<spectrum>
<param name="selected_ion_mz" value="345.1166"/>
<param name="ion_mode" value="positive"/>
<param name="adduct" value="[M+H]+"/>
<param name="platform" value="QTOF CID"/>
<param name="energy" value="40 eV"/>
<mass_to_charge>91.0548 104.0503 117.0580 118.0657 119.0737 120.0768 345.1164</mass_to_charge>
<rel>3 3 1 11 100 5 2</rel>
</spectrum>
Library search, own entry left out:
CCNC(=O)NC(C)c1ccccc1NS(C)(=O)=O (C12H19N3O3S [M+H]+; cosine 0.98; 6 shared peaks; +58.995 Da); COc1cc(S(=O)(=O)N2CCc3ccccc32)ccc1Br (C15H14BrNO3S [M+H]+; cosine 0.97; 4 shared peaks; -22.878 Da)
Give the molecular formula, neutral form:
C17H14F2N4O2
Write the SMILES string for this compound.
FC(F)COc1ncccc1-c1noc(-c2ccnc(C3CC3)c2)n1
